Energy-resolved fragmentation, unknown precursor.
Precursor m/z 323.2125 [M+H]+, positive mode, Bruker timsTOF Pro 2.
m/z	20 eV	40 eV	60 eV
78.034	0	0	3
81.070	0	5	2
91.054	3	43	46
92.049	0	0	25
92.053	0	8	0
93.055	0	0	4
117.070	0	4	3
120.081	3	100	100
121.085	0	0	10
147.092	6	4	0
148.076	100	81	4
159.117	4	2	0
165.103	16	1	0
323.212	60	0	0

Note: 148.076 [C9H10NO+] is the top peak at low CE, replaced by 120.081 [C8H10N+] once the energy is high.
fragments: 165.103 C9H13N2O+, 148.076 C9H10NO+, 120.081 C8H10N+, 92.049 C6H6N+, 91.054 C7H7+
formula: C21H26N2O
smiles: O=C(CCCc1ccccn1)NC1(Cc2ccccc2)CCCC1
